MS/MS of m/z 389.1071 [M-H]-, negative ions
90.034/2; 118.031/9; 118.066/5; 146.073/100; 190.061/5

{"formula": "C18H16F2N4O4", "precursor_ion": "C18H15F2N4O4-", "smiles": "CCn1nnc2cc(C(=O)OCC(=O)Nc3ccccc3OC(F)F)ccc21", "instrument": "Bruker timsTOF Pro 2", "collision_energy": "60 eV", "ccs": "193.1"}
